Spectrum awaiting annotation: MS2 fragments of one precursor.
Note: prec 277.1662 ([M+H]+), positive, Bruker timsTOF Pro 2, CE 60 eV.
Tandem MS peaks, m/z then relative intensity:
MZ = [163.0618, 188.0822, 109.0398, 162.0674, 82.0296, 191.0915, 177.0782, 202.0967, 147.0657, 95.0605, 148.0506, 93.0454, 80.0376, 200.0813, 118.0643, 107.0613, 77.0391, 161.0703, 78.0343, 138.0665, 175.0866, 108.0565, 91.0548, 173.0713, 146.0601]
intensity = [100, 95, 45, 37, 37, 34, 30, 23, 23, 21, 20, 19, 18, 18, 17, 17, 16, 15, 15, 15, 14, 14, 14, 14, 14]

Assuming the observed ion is [M+H]+, M is 277.1662 - 1.0073 = 276.1589 Da.
Within 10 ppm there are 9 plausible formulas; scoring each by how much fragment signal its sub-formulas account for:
C14H20N4O2 +1.1 ppm, 97%
C12H25N2O3P -4.9 ppm, 39%
C13H24O6 +5.9 ppm, 30%
C12H19F3N4 +9.9 ppm, 74%
Final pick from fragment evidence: C14H20N4O2, at +1.1 ppm, RDBE 7.
Fragment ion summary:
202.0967 C11H12N3O+, loss of C3H9NO
200.0813 C11H10N3O+, loss of C3H11NO
188.0822 C10H10N3O+, loss of C4H11NO
177.0782 C8H9N4O+, loss of C6H12O
163.0618 C7H7N4O+, loss of C7H14O
162.0674 C8H8N3O+, loss of C6H13NO
148.0506 C7H6N3O+, loss of C7H15NO
147.0657 C7H7N4+, loss of C7H14O2
108.0565 C5H6N3+, loss of C9H15NO2
Parts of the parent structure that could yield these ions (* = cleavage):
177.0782 *CN(C)c1ncnc2onc(C)c12
163.0618 *N(C)c1ncnc2onc(C)c12
This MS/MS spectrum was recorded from n1cnc(N(C)CCC2CCOCC2)c2c(C)noc12, which has the formula C14H20N4O2.
